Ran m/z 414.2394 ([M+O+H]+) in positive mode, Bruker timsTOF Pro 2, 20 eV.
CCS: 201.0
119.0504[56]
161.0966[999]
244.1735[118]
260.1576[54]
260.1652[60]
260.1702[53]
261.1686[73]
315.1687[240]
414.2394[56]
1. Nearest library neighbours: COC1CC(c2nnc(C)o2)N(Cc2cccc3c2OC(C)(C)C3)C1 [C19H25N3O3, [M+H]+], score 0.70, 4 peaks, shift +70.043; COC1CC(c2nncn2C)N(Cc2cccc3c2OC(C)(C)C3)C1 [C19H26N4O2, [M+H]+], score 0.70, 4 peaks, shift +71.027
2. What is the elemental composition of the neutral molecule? C23H31N3O3
3. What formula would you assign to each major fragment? 161.0966 C11H13O+, 119.0504 C8H7O+
4. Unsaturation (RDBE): 10
5. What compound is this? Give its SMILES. O1c2c(CN3CCCCC3c3nnc(C4CCOCC4)o3)cccc2CC1(C)C
